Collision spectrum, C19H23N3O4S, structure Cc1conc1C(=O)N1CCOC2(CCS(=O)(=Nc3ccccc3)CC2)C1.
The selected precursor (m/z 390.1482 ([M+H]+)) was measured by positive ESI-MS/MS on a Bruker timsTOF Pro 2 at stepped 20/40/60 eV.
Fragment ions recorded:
79.0546: 5; 92.0499: 72;
108.0447: 7; 113.0424: 18;
153.0662: 16; 283.1115: 24;
298.0984: 7; 390.1485: 100
CCS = 192.5
